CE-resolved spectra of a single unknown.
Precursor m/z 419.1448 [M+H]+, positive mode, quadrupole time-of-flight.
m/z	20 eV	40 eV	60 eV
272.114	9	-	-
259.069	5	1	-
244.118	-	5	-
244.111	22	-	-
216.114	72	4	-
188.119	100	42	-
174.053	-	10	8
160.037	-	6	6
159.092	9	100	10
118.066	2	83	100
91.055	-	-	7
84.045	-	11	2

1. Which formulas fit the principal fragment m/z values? 84.045 C4H6NO+
2. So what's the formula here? C19H17F3N6O2
3. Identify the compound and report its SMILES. Cc1ccc(-c2nnn(C(C)C(=O)NCC(=O)Nc3ccc(F)c(F)c3F)n2)cc1
